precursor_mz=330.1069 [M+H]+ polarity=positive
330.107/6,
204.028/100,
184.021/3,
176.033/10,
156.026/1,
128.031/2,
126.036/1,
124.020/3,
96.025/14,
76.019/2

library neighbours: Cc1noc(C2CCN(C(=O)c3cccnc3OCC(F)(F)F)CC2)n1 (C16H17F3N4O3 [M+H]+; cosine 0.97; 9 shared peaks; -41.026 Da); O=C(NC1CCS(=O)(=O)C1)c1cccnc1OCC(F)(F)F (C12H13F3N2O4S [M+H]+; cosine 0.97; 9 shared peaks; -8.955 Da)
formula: C14H14F3N3O3
fragments: 204.028 C8H5F3NO2+; 176.033 C7H5F3NO+
smiles: Cc1cc(CN(C)C(=O)c2cccnc2OCC(F)(F)F)no1
instrument: Bruker timsTOF Pro 2
collision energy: 20/40/60 eV combined
ccs: 164.5
